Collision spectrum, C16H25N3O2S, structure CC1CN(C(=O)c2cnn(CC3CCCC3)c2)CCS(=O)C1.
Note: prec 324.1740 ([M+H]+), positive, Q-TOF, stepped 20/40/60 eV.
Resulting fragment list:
```
<p m="95.0250" h="56"/>
<p m="130.0691" h="4"/>
<p m="177.1033" h="100"/>
<p m="306.1642" h="5"/>
<p m="324.1742" h="27"/>
```
Ion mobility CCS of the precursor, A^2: 179.4
